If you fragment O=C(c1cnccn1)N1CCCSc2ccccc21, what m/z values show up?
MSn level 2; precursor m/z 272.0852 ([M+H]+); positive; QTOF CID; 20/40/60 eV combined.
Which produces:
MZ=79.029|INT=804 "C4H3N2+"
MZ=107.024|INT=269 "C5H3N2O+"
MZ=130.066|INT=39 "C9H8N+"
MZ=132.081|INT=71 "C9H10N+"
MZ=136.022|INT=362 "C7H6NS+"
MZ=164.053|INT=65 "C9H10NS+"
MZ=165.061|INT=161 "C9H11NS+"
MZ=230.039|INT=21 "C11H8N3OS+"
MZ=272.086|INT=999 "C14H14N3OS+"
